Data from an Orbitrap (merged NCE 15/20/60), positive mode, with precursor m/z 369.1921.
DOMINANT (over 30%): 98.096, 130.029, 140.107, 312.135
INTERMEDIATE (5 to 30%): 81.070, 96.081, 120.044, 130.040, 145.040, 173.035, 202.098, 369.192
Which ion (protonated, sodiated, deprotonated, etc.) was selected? [M+H]+. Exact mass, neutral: 368.1848. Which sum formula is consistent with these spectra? C20H24N4O3. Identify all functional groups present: amide, benzene ring. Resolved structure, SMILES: CC(=O)NC(c1nc(-c2ccc(C(=O)NC3CC3)cc2)no1)C1CCCC1.
